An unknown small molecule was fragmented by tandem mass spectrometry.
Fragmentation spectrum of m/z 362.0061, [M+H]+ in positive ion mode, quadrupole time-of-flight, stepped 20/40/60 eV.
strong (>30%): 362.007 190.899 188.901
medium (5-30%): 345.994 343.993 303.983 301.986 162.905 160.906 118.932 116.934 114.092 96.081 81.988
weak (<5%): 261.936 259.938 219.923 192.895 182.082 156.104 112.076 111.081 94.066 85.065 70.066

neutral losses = C2H4O2 (acetic acid) to 301.986
formula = C13H16BrNO4S
smiles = O=C(O)CCN(CC1CCCO1)C(=O)c1cc(Br)cs1
